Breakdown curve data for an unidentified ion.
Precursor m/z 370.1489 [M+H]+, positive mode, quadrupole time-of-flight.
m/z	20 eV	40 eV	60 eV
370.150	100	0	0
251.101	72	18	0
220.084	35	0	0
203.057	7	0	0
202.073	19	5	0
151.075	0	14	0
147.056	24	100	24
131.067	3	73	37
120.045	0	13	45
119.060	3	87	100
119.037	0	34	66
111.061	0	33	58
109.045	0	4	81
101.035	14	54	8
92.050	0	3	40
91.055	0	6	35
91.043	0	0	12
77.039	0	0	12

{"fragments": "220.084 C9H10N5O2+; 131.067 C7H9F2+; 111.061 C7H8F+; 109.045 C7H6F+; 92.050 C6H6N+; 77.039 C6H5+", "formula": "C16H18F3N5O2", "smiles": "O=C(Cn1nnn(-c2ccccc2)c1=O)NC1CCC(C(F)(F)F)CC1", "name": "2-(5-oxo-4-phenyl-4,5-dihydro-1H-1,2,3,4-tetrazol-1-yl)-N-[4-(trifluoromethyl)cyclohexyl]acetamide"}
